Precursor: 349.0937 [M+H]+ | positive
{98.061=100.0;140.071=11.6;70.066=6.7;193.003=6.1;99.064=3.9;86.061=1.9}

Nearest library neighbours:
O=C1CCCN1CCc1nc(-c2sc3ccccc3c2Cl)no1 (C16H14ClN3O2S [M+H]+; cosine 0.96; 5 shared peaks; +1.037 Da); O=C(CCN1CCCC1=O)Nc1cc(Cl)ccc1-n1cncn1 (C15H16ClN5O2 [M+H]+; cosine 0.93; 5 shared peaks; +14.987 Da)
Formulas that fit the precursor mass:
C15H13FN4O5 (-1.6 ppm), C15H16ClF3N2O2 (+3.4 ppm), C11H20F3N2O3PS (-5.8 ppm); 107 CHNOPSFCl formulas within 10 ppm
Formula:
C15H16ClF3N2O2
Major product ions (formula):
193.003 C8H5ClF3+; 140.071 C7H10NO2+; 98.061 C5H8NO+; 70.066 C4H8N+
Total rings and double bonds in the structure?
7
Annotated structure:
O=C(CCN1CCCC1=O)NC(c1ccc(Cl)cc1)C(F)(F)F
MS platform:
Bruker timsTOF Pro 2
Collision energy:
40 eV
CCS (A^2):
180.8
